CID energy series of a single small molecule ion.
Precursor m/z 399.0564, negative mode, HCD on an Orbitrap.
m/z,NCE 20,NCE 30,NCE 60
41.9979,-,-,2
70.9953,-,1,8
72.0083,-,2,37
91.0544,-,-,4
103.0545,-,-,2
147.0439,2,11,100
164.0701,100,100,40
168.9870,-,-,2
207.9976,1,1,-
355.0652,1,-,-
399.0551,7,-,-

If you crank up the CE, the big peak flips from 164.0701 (C9H10NO2-) to 147.0439 (C9H7O2-).
Adduct: [M-H]-
Fragments: 164.0701 C9H10NO2-, 147.0439 C9H7O2-, 72.0083 C2H2NO2-
Formula: C20H17ClN2O3S
Smiles: O=C(Cc1csc(-c2ccc(Cl)cc2)n1)NC(Cc1ccccc1)C(=O)O
